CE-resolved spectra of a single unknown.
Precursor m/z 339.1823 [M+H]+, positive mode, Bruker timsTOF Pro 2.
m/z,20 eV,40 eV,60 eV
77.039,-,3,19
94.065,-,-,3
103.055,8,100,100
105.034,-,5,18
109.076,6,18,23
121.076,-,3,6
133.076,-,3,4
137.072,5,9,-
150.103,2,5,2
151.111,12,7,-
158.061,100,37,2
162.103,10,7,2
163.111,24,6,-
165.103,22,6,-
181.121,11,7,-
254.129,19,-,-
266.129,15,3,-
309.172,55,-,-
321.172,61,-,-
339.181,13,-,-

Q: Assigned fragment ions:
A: 321.172 C19H21N4O+; 309.172 C18H21N4O+; 165.103 C9H13N2O+; 162.103 C9H12N3+; 158.061 C10H8NO+; 109.076 C6H9N2+; 77.039 C6H5+
Q: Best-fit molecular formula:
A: C19H22N4O2
Q: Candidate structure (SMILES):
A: Cc1nn(C)cc1C1OCCC1NCc1ncc(-c2ccccc2)o1
